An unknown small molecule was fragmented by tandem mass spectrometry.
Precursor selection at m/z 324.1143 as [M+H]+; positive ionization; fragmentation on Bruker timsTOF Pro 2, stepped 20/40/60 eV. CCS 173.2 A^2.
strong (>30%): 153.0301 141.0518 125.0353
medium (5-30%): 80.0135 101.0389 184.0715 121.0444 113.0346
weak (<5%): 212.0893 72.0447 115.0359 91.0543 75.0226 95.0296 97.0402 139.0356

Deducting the [M+H]+ adduct from the precursor gives 324.1143 - 1.0073 = 323.1070 Da.
Accurate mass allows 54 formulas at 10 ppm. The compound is C15H15F2N3O3 (-3.5 ppm, 9 rings plus double bonds).
Diagnostic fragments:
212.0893 C11H12F2NO+, loss of C4H4N2O2
184.0715 C7H10N3O3+, loss of C8H6F2
153.0301 C6H5N2O3+, loss of C9H11F2N
141.0518 C8H7F2+, loss of C7H9N3O3
121.0444 C8H6F+, loss of C7H10FN3O3
115.0359 C6H5F2+, loss of C9H11N3O3
113.0346 C4H5N2O2+, loss of C11H11F2NO
101.0389 C8H5+, loss of C7H11F2N3O3
72.0447 C3H6NO+, loss of C12H10F2N2O2
Structural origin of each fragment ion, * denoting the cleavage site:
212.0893 *CC(=O)N(C)C(C)c1ccc(F)c(F)c1
184.0715 *N(C)C(=O)Cn1[nH]c(=O)ccc1=O
153.0301 *C(=O)Cn1[nH]c(=O)ccc1=O
141.0518 *C(C)c1ccc(F)c(F)c1
It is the C15H15F2N3O3 compound drawn as CC(c1ccc(F)c(F)c1)N(C)C(=O)Cn1[nH]c(=O)ccc1=O.
